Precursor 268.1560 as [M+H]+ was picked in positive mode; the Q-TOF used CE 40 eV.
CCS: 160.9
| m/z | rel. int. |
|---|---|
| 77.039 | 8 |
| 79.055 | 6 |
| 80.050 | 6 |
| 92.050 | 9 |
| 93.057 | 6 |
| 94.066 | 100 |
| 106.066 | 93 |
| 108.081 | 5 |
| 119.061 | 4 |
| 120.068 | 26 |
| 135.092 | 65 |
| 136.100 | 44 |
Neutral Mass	267.1484
Precursor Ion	C15H18N5+
Fragments	135.092 C8H11N2+, 106.066 C7H8N+, 94.066 C6H8N+
Formula	C15H17N5
Rdbe	10
Smiles	CN(C)c1cccc(CNc2nc3ccccc3[nH]2)n1
